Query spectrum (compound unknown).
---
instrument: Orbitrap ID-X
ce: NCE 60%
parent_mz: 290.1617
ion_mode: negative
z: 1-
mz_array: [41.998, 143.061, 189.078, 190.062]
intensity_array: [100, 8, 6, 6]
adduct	[M-H]-
formula	C14H21N5O2
smiles	CN(C)C(=O)c1cc(NC(=O)N2CC(N(C)C)C2)ccn1
